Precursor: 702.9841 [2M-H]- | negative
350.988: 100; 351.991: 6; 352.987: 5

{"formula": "C11H13ClN2O5S2", "instrument": "Bruker timsTOF Pro 2", "collision_energy": "20 eV", "ccs": "233.7"}
